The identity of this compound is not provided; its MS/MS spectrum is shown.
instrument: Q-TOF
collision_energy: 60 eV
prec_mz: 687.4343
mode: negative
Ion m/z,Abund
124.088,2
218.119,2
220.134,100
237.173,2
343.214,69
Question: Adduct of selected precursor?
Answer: [2M-H]-
Question: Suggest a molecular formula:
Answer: C19H28N4O2
Question: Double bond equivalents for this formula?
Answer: 8
Question: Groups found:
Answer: phenol, alcohol, tertiary amine, benzene ring
Question: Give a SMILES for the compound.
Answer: c1(C(C)C)nc(CN(Cc2cccc(O)c2)C2CCC(O)CC2)n[nH]1
